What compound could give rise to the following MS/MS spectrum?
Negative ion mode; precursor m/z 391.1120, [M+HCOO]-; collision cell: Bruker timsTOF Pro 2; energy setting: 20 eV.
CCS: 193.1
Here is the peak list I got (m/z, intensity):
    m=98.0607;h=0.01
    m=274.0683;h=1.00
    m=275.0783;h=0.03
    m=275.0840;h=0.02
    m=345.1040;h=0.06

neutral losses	CH2O2 (formic acid from the adduct) to 345.1040
formula	C13H22N4O3S2
smiles	N1(CCS(=O)(=O)CCC(N)=O)CCN(c2nc(C)cs2)CC1
name	3-{2-[4-(4-methyl-1,3-thiazol-2-yl)piperazin-1-yl]ethanesulfonyl}propanamide
